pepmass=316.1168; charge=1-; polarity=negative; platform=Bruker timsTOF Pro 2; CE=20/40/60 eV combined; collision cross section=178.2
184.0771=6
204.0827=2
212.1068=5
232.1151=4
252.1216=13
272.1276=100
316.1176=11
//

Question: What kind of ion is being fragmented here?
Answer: [M-H]-
Question: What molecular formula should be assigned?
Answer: C15H18F3NO3
Question: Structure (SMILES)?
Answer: O=C(O)c1ccc(CN2CCC(C(F)(F)F)C3(CCC3)C2)o1
